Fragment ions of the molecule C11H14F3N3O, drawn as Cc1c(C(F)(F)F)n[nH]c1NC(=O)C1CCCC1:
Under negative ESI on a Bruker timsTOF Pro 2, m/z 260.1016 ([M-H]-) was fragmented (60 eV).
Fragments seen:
STRONG, >30% | 76.0179; 96.0247; 124.0311 [C5H3FN3-]; 144.0373 [C5H4F2N3-]
MEDIUM, 5-30% | 163.0364; 164.0438 [C5H5F3N3-]
WEAK, <5% | 69.0135; 99.9989; 103.0179; 114.0170; 137.0708; 162.0283 [C5H3F3N3-]
CCS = 164.7
